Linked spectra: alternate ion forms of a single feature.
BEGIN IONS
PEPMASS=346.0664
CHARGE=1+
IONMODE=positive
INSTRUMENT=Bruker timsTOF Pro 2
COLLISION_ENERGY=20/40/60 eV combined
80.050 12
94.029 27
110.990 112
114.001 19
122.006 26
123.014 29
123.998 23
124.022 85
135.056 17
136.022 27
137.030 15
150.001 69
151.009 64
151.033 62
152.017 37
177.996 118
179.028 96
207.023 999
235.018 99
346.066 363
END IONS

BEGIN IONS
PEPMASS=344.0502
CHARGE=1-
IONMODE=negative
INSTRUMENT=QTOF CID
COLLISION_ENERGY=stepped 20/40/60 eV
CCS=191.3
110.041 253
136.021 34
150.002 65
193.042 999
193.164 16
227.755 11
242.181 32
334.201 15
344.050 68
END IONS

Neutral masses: 345.0591 from 346.0664 as [M+H]+, 345.0575 from 344.0502 as [M-H]-.
Candidate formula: C16H12FN3O3S
Fragment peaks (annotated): from the [M-H]- precursor, 193.042 C9H6FN2O2-; 150.002 C7H4NOS-; 136.021 C7H3FNO-; 110.041 C6H5FN-
Annotated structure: O=C(CNC(=O)c1cnc(-c2ccco2)s1)Nc1ccc(F)cc1
Identify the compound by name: N-(4-fluorophenyl)-2-{[2-(furan-2-yl)-1,3-thiazol-5-yl]formamido}acetamide
